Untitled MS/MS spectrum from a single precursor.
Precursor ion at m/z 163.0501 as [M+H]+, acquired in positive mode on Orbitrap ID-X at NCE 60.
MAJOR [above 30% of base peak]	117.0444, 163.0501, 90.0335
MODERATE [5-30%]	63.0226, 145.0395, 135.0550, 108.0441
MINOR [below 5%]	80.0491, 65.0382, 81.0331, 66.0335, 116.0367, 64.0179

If [M+H]+ is correct, the neutral compound is 163.0501 - 1.0073 = 162.0428 Da.
Result: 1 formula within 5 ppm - C8H6N2O2, -0.6 ppm, RDBE 7.
Can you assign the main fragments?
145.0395 C8H5N2O+, loss of water (H2O)
135.0550 C7H7N2O+, loss of carbon monoxide (CO)
117.0444 C7H5N2+, loss of formic acid (or H2O + CO) (CH2O2)
ID: O=C(O)c1c[nH]c2cccnc12  FORMULA: C8H6N2O2
